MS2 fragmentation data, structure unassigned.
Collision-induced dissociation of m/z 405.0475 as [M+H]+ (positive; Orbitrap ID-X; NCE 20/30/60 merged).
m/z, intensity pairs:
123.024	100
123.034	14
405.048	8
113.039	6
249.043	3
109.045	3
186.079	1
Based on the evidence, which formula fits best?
C19H14ClFN2O3S
Which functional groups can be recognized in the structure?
ketone; methoxy; thioether; benzene ring; aryl fluoride; aryl chloride
Canonical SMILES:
COc1ccc(-n2ccnc(SCC(=O)c3ccc(F)cc3)c2=O)cc1Cl
